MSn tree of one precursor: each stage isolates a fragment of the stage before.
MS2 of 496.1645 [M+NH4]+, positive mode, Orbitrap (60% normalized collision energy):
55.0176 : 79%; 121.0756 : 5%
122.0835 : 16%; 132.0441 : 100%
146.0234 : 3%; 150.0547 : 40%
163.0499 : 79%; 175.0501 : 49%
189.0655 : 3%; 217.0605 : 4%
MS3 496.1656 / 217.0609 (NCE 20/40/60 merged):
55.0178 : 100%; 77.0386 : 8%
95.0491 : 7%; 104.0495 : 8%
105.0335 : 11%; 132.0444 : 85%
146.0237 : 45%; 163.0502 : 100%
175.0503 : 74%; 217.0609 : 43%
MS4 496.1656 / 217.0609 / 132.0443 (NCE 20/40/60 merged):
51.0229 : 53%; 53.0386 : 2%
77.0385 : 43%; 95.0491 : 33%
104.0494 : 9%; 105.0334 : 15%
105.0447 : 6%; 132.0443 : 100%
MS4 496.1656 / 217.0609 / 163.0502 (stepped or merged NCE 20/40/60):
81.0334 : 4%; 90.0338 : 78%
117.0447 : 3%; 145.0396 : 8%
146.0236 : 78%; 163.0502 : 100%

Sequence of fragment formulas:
C24H26N5O5S+, minus C13H17N3O2S gives C11H9N2O3+, minus C3H3NO2 gives C8H6NO+
C24H26N5O5S+, minus C13H17N3O2S gives C11H9N2O3+, minus C3H2O gives C8H7N2O2+
FORMULA: C24H22N4O5S
SMILES: Cc1ccc(NC(=O)CCn2c(=O)[nH]c(=O)c3ccccc32)cc1NS(=O)(=O)c1ccccc1
